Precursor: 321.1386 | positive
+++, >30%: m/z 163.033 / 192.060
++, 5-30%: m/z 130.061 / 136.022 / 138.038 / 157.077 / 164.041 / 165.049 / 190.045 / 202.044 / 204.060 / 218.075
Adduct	[M+H]+
Neutral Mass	320.1307
Candidate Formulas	C10H23F2N2O5P (+0.2 ppm), C15H20N4O2S (+2.0 ppm), C13H22FN2O4P (+3.8 ppm), C12H19ClF2N6 (-4.5 ppm), C10H20F4N4OS (+6.0 ppm); 47 CHNOPSFCl formulas within 10 ppm
Formula	C15H20N4O2S
Fragments	204.060 C10H10N3S+; 192.060 C9H10N3S+; 190.045 C9H8N3S+; 165.049 C8H9N2S+; 163.033 C8H7N2S+
Smiles	c12ncnc(N3CC(OC(=O)NC(C)C)C3)c1c(C)c(C)s2
Instrument	Bruker timsTOF Pro 2
Collision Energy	60 eV
Ccs	178.0
